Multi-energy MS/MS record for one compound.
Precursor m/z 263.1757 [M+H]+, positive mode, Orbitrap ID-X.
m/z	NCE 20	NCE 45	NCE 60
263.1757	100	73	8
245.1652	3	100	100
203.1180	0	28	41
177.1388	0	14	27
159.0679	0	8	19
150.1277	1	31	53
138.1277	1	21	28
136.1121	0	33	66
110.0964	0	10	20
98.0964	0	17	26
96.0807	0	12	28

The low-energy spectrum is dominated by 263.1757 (C15H23N2O2+), the high-energy spectrum by 245.1652 (C15H21N2O+).
1. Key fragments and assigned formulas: 245.1652 C15H21N2O+; 203.1180 C12H15N2O+; 177.1388 C11H17N2+; 159.0679 C10H9NO+; 150.1277 C10H16N+; 138.1277 C9H16N+; 136.1121 C9H14N+; 110.0964 C7H12N+
2. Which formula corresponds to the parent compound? C15H22N2O2
3. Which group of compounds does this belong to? Lupin alkaloids / Matrine alkaloids
4. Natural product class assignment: Alkaloids > Lysine alkaloids
5. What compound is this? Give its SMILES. O=C1C=CCC2C3CCC[N+]4([O-])CCCC(CN12)C34
6. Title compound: Oxysophocarpine
7. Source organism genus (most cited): Sophora
